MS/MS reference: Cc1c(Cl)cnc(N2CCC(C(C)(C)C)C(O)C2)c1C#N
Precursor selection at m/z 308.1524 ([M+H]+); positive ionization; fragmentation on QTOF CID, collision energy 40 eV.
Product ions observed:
m/z	RA
95.086	4
151.007	29
153.022	4
168.033	3
178.017	39
180.033	100
194.049	6
206.049	63
220.064	9
234.079	5
262.111	3
290.143	11
